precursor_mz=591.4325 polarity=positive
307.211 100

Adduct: [2M+Na]+
Formula: C14H28N4O2
Instrument: Bruker timsTOF Pro 2
Collision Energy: 20 eV
Ccs: 236.7
